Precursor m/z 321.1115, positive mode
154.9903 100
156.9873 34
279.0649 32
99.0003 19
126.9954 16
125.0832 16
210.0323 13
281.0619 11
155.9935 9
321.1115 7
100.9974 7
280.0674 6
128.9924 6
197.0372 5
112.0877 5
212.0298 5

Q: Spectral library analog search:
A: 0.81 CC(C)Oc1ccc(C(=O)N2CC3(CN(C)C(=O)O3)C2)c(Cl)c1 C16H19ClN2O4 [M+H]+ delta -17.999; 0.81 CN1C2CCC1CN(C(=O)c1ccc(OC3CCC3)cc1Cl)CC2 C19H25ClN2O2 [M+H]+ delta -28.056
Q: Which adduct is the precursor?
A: [M+H]+
Q: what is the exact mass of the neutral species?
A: 320.1040
Q: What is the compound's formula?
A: C15H17ClN4O2
Q: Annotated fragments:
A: 279.0649 C12H12ClN4O2+, 154.9903 C7H4ClO2+, 99.0003 C5H4Cl+
Q: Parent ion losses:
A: C3H6 (propene) to 279.0649
Q: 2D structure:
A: CC(C)Oc1ccc(Cl)cc1C(=O)N1CC(n2ccnn2)C1
Q: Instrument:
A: Bruker timsTOF Pro 2
Q: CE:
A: stepped 20/40/60 eV
Q: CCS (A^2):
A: 172.3
